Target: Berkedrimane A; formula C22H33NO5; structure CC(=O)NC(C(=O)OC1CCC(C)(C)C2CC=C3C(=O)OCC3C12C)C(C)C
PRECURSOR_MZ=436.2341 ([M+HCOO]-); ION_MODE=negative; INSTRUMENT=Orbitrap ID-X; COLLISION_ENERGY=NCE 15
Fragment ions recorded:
>30% at m/z 44.9978 [CHO2-], 140.0713 [C7H10NO2-].
5-30% at m/z 390.2263 [C22H32NO5-], 436.2322.
